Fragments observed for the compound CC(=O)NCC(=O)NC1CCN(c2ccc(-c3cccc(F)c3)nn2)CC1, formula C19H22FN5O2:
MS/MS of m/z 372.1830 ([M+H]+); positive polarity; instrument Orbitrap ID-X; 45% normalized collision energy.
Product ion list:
Tall (30-100%): 202.077,256.124,273.151,330.173. Medium (5-30%): 72.044,228.093,283.135,372.183.
